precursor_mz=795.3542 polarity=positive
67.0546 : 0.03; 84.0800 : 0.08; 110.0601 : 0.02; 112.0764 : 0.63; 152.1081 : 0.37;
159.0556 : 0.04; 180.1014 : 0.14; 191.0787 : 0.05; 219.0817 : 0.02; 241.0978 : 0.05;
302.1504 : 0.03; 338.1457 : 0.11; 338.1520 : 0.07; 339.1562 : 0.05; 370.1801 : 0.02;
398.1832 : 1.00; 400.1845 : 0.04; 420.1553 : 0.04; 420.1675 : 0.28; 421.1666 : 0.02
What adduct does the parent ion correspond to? [2M+H]+. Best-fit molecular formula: C20H23N5O4. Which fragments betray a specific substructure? 84.0800 = tetrahydropyridinium (piperidine type). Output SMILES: COC(=O)c1cn(-c2ccc(NC(=O)C3CCN(C(=O)C4CC4)CC3)cc2)nn1. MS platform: Bruker timsTOF Pro 2. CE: 40 eV. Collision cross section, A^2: 284.7.
